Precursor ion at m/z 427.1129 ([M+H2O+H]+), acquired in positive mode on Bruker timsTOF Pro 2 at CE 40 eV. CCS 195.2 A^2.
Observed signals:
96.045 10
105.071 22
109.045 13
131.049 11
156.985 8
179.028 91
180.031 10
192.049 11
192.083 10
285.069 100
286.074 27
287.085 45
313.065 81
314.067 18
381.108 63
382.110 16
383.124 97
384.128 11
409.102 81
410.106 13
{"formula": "C22H17FN2O3S", "smiles": "COc1cccc(C=c2sc3nc(=O)c(Cc4ccc(F)cc4)c(C)n3c2=O)c1"}
